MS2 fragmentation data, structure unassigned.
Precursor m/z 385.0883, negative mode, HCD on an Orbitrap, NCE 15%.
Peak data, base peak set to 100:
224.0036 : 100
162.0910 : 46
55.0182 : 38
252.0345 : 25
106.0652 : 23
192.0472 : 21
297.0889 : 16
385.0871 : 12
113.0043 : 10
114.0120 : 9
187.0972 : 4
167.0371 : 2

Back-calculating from [M-H]-, 385.0883 + 1.0073 yields a neutral mass of 386.0956 Da.
Mass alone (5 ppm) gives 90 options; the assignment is C19H19ClN4OS, error -3.2 ppm, RDBE 12.
Observed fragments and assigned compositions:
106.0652 C7H8N-, loss of C12H10ClN3OS
55.0182 C3H3O-, loss of C16H15ClN4S
These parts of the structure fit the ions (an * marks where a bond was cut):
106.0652 *Nc1ccc(C)cc1
55.0182 *C(=O)C(*)C
Answer: C19H19ClN4OS, Cc1ccc(NC(=O)C(C)Sc2nnc(C)n2-c2cccc(Cl)c2)cc1
Stereochemistry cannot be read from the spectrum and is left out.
